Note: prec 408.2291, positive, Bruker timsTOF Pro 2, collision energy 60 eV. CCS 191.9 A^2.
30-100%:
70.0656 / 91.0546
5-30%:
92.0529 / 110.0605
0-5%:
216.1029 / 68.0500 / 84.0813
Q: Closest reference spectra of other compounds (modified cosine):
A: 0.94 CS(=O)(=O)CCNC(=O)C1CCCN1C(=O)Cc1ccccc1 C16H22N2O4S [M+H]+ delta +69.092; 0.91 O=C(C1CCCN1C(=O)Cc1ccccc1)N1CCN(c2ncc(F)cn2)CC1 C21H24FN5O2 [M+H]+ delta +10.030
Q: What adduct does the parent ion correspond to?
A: [M+H]+
Q: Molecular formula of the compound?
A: C24H29N3O3
Q: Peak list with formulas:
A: 216.1029 C13H14NO2+; 110.0605 C6H8NO+; 91.0546 C7H7+; 70.0656 C4H8N+
Q: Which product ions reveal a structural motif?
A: 91.0546 = benzyl/tropylium, 70.0656 = pyrrolinium (proline/pyrrolidine immonium)
Q: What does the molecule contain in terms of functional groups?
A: amide, benzene ring, pyridine, piperidine, pyrrolidine
Q: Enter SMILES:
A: Cc1cccnc1OC1CCN(C(=O)C2CCCN2C(=O)Cc2ccccc2)CC1
